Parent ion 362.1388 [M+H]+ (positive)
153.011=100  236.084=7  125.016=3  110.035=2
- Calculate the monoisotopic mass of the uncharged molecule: 361.1306
- Top-ranked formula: C17H20ClN5O2
- Ion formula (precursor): C17H21ClN5O2+
- Assigned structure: Cc1ccc(C(=O)N2CCC(n3cnc(C(N)=O)c3N)CC2)c(Cl)c1
- MS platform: Bruker timsTOF Pro 2
- Which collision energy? 40 eV
- CCS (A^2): 189.2
